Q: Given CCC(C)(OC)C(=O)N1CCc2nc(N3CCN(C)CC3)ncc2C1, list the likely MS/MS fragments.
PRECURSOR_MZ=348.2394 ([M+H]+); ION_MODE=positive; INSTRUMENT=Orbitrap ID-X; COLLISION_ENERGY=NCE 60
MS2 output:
<peaks>
  <pt mz="187.098" ab="213" ann="C10H11N4+"/>
  <pt mz="177.113" ab="218" ann="C9H13N4+"/>
  <pt mz="175.098" ab="382" ann="C9H11N4+"/>
  <pt mz="160.087" ab="556" ann="C9H10N3+"/>
  <pt mz="148.087" ab="999" ann="C8H10N3+"/>
  <pt mz="87.080" ab="210" ann="C5H11O+"/>
  <pt mz="83.049" ab="159" ann="C5H7O+"/>
  <pt mz="55.054" ab="308" ann="C4H7+"/>
</peaks>
